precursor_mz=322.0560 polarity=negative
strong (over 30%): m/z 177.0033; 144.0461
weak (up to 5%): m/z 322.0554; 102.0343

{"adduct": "[M-H]-", "neutral_mass": "323.0630", "formula": "C13H8F3N5O2", "fragments": "177.0033 C4F3N4O-", "smiles": "O=C(Nc1nnc(C(F)(F)F)[nH]1)c1cc(-c2ccccc2)on1", "name": "5-phenyl-N-[5-(trifluoromethyl)-4H-1,2,4-triazol-3-yl]-1,2-oxazole-3-carboxamide", "instrument": "Bruker timsTOF Pro 2", "collision_energy": "20 eV", "ccs": "179.6"}
